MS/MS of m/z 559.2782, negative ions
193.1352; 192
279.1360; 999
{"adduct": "[2M-H]-", "formula": "C14H20N2O4", "smiles": "o1nc(C2CCN(C(=O)CCCC)CC2)cc1C(=O)O", "instrument": "Bruker timsTOF Pro 2", "collision_energy": "20/40/60 eV combined", "ccs": "242.8"}
